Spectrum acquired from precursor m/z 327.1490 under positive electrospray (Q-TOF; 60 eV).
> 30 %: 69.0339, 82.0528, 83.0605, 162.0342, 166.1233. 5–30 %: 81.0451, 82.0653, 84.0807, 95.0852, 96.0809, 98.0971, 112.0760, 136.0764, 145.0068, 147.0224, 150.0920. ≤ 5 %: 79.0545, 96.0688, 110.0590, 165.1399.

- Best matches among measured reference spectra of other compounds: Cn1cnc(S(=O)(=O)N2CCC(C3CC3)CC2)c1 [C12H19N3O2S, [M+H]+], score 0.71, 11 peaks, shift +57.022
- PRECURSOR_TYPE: [M+H]+
- Neutral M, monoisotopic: 326.1413
- Which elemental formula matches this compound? C14H22N4O3S
- Calculated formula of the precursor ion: C14H23N4O3S+
- For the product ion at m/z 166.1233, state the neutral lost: C4H7N3O2S
- SMILES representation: Cn1cnc(S(=O)(=O)N2CCN(C(=O)C3CC3)CC2(C)C)c1
